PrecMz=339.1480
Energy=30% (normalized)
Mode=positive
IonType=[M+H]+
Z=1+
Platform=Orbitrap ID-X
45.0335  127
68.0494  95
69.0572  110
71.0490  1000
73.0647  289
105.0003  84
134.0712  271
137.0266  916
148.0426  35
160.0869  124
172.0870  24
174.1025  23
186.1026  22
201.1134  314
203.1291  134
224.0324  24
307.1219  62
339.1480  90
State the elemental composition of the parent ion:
C15H23N4O3S+
Determine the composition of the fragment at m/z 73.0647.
C4H9O+
From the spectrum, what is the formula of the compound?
C15H22N4O3S
Structure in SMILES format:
COCCCS(=O)(=O)N1CCN(c2nccc(C)c2C#N)CC1
